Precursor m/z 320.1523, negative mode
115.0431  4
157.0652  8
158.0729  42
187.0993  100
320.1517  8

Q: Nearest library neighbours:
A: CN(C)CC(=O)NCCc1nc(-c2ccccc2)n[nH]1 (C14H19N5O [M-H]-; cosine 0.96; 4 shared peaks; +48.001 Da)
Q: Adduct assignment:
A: [M-H]-
Q: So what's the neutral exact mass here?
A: 321.1590
Q: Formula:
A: C18H19N5O
Q: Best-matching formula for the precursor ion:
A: C18H18N5O-
Q: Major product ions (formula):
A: 187.0993 C10H11N4-; 158.0729 C9H8N3-; 115.0431 C8H5N-
Q: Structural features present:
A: amide; benzene ring; pyridine
Q: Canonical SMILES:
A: Cc1ccc(CC(=O)NCCc2nc(-c3ccccc3)n[nH]2)cn1
Q: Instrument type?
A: Bruker timsTOF Pro 2
Q: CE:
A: stepped 20/40/60 eV
Q: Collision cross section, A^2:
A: 180.7
